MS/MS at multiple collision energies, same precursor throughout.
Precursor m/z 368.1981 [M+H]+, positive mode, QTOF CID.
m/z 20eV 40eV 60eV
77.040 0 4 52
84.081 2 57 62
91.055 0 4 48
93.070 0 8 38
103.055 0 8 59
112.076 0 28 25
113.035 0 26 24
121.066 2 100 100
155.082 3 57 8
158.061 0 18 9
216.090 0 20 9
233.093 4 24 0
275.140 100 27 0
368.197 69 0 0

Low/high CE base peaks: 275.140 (C15H19N2O3+) / 121.066 (C8H9O+).
fragments: 275.140 C15H19N2O3+; 233.093 C12H13N2O3+; 216.090 C12H12N2O2+; 158.061 C10H8NO+; 155.082 C7H11N2O2+; 121.066 C8H9O+; 113.035 C4H5N2O2+; 112.076 C6H10NO+
formula: C21H25N3O3
smiles: CN(C(=O)NCCc1cccc(O)c1)C1CCCN(c2ccccc2)C1=O
name: 1-[2-(3-hydroxyphenyl)ethyl]-3-methyl-3-(2-oxo-1-phenylpiperidin-3-yl)urea
